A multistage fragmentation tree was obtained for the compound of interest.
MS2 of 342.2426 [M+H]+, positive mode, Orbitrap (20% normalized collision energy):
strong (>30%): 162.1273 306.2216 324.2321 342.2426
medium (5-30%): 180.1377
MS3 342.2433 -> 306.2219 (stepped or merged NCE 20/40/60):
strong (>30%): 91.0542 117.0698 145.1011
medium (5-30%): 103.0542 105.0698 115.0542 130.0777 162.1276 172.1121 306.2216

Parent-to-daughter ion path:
C22H32NO2+ -(H4O2)-> C22H28N+
Formula: C22H31NO2
Smiles: CCCC(NC(CCC)C(O)c1ccccc1)C(O)c1ccccc1
